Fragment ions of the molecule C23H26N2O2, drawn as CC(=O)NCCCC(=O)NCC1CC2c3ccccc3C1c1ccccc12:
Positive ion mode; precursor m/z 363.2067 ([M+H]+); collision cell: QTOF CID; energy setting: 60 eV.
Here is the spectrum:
strong (>30%): 86.061 [C4H8NO+] 178.079 [C14H10+]
medium (5-30%): 91.055 [C7H7+] 125.109 [C7H13N2+] 126.093 [C7H12NO+] 191.087 [C15H11+] 204.094 [C16H12+]
weak (<5%): 84.045 [C4H6NO+] 203.086 [C16H11+] 219.118 [C17H15+]
CCS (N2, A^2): 191.3
